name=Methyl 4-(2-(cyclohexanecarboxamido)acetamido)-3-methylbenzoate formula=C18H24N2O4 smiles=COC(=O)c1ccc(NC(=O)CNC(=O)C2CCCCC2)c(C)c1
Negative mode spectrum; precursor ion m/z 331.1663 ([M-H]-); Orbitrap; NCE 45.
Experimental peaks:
164.0713[1000] C9H10NO2-;221.0929[359] C11H13N2O3-;166.0870[236] C9H12NO2-;149.0479[187] C8H7NO2-;126.0921[50] C7H12NO-;203.0825[49] C11H11N2O2-
